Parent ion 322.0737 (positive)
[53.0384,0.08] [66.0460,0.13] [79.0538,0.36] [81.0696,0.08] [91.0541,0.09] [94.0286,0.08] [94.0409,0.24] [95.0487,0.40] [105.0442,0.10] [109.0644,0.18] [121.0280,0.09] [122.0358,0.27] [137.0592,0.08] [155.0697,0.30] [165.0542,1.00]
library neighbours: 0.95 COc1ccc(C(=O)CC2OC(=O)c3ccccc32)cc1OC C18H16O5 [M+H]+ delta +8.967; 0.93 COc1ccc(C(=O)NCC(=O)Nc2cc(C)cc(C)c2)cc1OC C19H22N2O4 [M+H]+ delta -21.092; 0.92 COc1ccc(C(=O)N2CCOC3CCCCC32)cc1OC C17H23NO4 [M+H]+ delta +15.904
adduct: [M+H]+
neutral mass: 321.0671
formula: C15H15NO5S
fragments: 165.0542 C9H9O3+; 122.0358 C7H6O2+; 121.0280 C7H5O2+; 109.0644 C7H9O+; 95.0487 C6H7O+; 94.0409 C6H6O+; 91.0541 C7H7+; 79.0538 C6H7+
smiles: COC(=O)c1sccc1NC(=O)c1ccc(OC)c(OC)c1
instrument: Orbitrap ID-X
collision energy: 60% (normalized)
